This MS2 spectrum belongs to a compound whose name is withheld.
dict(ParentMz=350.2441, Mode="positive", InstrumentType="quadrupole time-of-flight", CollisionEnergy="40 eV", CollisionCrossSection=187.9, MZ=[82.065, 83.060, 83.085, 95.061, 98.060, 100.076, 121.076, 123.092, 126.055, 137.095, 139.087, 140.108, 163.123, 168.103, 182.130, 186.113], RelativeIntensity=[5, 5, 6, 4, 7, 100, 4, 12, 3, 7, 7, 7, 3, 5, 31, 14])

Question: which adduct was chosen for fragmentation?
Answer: [M+H]+
Question: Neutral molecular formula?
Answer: C19H31N3O3
Question: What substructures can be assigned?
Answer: amide, morpholine, pyrazole
Question: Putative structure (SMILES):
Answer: CCC(OC1CCCCC1)C(=O)N1CCOC(C)(c2cnn(C)c2)C1
